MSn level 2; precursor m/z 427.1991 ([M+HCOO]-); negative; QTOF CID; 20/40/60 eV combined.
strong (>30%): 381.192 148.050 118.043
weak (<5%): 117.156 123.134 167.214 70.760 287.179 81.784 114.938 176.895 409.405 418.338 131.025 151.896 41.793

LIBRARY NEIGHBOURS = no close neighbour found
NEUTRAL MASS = 382.2005
CANDIDATE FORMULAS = C21H26N4O3 (+1.1 ppm), C15H28F2N4O5 (-4.9 ppm), C19H23FN8 (-5.4 ppm), C15H31ClN4O5 (+6.8 ppm); 60 CHNOPSFCl formulas within 10 ppm
FORMULA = C21H26N4O3
SMILES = COc1ccc(C(NC(=O)Nc2cccnc2N2CCOCC2)C2CC2)cc1
